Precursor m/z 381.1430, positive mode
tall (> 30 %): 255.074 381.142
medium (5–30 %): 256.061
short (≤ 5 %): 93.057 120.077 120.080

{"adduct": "[M+Na]+", "formula": "C19H22N2O5", "smiles": "O=C(NC1(C(=O)O)CCCCC1)c1ccc(CN2C(=O)CCC2=O)cc1", "instrument": "Bruker timsTOF Pro 2", "collision_energy": "stepped 20/40/60 eV", "ccs": "200.6"}
